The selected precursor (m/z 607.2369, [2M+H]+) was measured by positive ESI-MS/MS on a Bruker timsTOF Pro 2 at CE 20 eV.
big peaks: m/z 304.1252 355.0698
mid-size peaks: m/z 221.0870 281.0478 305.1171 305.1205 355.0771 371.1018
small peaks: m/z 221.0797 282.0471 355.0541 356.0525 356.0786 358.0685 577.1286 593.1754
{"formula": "C14H17N5OS", "groups": "tertiary amine, nitrile, morpholine, thiophene", "smiles": "CCn1cnnc1C1CN(Cc2cc(C#N)cs2)CCO1"}
